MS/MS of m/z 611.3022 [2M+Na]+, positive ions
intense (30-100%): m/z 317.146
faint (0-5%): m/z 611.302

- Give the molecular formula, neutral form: C13H21F3N2O2
- Instrument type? Bruker timsTOF Pro 2
- Energy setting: 20/40/60 eV combined
- Collision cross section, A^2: 231.9
